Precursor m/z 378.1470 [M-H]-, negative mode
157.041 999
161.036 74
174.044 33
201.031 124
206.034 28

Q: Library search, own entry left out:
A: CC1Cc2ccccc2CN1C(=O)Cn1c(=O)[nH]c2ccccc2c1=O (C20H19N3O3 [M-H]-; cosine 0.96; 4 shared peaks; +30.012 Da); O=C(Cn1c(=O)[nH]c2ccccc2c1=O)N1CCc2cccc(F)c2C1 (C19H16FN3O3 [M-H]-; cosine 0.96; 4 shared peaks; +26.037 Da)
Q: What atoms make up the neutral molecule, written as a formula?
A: C21H21N3O4
Q: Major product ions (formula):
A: 201.031 C10H5N2O3-; 174.044 C9H6N2O2-; 161.036 C8H5N2O2-; 157.041 C9H5N2O-
Q: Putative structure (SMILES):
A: COc1ccc(C2CCCN2C(=O)Cn2c(=O)[nH]c3ccccc3c2=O)cc1
Q: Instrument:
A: Orbitrap ID-X
Q: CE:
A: NCE 45
